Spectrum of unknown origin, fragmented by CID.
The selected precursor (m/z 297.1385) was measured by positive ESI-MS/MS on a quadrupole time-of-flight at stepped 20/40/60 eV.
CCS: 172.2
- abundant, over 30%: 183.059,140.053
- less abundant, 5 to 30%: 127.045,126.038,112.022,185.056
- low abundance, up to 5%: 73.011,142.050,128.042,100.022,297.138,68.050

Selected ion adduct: [M+H]+
Which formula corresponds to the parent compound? C13H20N4O2S
Assigned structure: C1N(CC)C(=O)CN1C(=O)NCC(C)c1nc(C)cs1
